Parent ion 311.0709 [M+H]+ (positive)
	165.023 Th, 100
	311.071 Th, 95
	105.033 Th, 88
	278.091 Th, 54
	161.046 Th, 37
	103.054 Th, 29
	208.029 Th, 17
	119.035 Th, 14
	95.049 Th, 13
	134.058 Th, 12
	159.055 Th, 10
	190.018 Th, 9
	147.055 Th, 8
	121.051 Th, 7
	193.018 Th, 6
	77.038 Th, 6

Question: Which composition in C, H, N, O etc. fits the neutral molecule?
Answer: C14H10N6OS
Question: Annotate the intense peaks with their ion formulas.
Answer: 165.023 C6H5N4S+, 159.055 C9H7N2O+, 147.055 C8H7N2O+, 121.051 C5H5N4+, 119.035 C5H3N4+, 77.038 C6H5+
Question: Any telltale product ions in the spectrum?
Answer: 77.038 = phenyl
Question: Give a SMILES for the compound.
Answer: c1ccc(-c2nnc(CSc3ncnc4nc[nH]c34)o2)cc1
Question: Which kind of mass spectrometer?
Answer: Orbitrap ID-X
Question: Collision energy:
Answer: NCE 20/30/60 merged
